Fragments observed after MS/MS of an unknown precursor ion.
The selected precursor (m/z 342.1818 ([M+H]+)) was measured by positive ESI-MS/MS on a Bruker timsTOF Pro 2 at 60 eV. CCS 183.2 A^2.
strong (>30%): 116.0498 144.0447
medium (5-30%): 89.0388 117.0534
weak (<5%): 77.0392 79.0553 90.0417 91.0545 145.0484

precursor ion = C19H24N3O3+
fragments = 144.0447 C9H6NO+, 116.0498 C8H6N+, 89.0388 C7H5+
formula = C19H23N3O3
smiles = NC(=O)C1CCOC1C1CCN(C(=O)c2cc3ccccn3c2)CC1
